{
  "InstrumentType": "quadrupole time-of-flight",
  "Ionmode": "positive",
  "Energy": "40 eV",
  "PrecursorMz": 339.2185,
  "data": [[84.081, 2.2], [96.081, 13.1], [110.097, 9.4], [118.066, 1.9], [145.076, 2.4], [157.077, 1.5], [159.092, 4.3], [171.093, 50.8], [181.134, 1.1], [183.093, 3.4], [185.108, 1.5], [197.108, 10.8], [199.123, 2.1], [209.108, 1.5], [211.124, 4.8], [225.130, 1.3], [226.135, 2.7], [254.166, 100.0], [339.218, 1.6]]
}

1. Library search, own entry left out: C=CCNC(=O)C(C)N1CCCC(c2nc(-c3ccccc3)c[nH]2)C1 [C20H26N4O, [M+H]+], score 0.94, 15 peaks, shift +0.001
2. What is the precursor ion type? [M+H]+
3. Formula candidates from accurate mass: C20H26N4O (+1.7 ppm), C19H30O5 (+5.6 ppm), C13H23FN10 (+6.2 ppm), C13H31N4O4P (+8.7 ppm); 25 CHNOPSFCl formulas within 10 ppm
4. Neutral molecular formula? C20H26N4O
5. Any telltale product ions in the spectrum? 84.081 = tetrahydropyridinium (piperidine type)
6. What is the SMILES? CC(C(=O)NC1CC1)N1CCCC(c2nc(-c3ccccc3)c[nH]2)C1
